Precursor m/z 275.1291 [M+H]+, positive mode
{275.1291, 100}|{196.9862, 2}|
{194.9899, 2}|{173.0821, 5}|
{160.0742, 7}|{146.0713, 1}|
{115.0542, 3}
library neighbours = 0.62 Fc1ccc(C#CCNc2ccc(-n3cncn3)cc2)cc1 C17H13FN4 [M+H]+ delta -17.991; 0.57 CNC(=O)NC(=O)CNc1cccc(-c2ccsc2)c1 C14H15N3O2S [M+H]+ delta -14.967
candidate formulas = C17H14N4 (-0.1 ppm), C13H19FO5 (+0.6 ppm), C11H21F3O2S (+1.4 ppm); 12 CHNOPSFCl formulas within 5 ppm
formula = C17H14N4
groups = aniline nitrogen; benzene ring; alkyne
smiles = C(#Cc1ccccc1)CNc1ccc(-n2cncn2)cc1
instrument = Orbitrap ID-X
collision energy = NCE 20%
